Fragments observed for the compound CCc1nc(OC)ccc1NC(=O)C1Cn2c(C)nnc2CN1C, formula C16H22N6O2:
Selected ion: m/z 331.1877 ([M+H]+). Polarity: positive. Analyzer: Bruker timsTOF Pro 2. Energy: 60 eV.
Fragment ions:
Intense [30-100%]:
84.056 [C3H6N3+], 96.056 [C4H6N3+], 104.050 [C7H6N+], 108.070 [C6H8N2+], 110.071 [C5H8N3+], 135.056 [C7H7N2O+], 138.079, 149.083 [C7H9N4+], 151.088 [C8H11N2O+], 151.098 [C7H11N4+], 162.081 [C7H8N5+], 164.059
